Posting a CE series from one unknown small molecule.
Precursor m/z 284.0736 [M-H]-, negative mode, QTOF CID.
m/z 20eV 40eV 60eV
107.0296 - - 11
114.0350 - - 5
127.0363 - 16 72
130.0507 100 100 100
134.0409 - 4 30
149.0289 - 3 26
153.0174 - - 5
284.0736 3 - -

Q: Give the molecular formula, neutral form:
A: C13H13F2NO4
Q: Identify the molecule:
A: 4-[2-(2,6-difluorophenyl)acetyl]morpholine-2-carboxylic acid
Q: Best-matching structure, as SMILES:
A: O=C(O)C1CN(C(=O)Cc2c(F)cccc2F)CCO1
